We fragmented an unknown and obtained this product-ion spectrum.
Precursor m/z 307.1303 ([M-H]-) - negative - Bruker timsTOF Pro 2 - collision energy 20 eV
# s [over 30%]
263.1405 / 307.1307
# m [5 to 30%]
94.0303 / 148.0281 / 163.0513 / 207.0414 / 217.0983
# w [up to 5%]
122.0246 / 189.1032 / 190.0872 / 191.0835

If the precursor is [M-H]-, then M = 307.1303 + 1.0073 = 308.1376 Da.
Mass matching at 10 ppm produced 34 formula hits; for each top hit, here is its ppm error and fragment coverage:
C15H20N2O5 +1.2 ppm, 100%
C13H17FN6O2 -6.9 ppm, 95%
C14H21N4O2P -8.6 ppm, 95%
C11H16N8O3 +9.9 ppm, 95%
C15H20N2O5 is favoured by the fragmentation data (+1.2 ppm; RDBE 7).
The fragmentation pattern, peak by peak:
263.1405 C14H19N2O3-, loss of carbon dioxide (CO2)
217.0983 C12H13N2O2-, loss of C3H6O3
207.0414 C9H7N2O4-, loss of C6H12O
163.0513 C8H7N2O2-, loss of C7H12O3
148.0281 C7H4N2O2-, loss of C8H15O3
Substructure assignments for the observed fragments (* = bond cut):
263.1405 *C1(NC(=O)c2cc[nH]c(=O)c2)CC(OCC)C1(C)C
217.0983 *C1CC(*)(NC(=O)c2cc[nH]c(=O)c2)C1(C)C
207.0414 *CC(*)(NC(=O)c1cc[nH]c(=O)c1)C(=O)O
These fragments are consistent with 3-ethoxy-2,2-dimethyl-1-(2-oxo-1,2-dihydropyridine-4-amido)cyclobutane-1-carboxylic acid, C15H20N2O5 (CCOC1CC(NC(=O)c2cc[nH]c(=O)c2)(C(=O)O)C1(C)C).
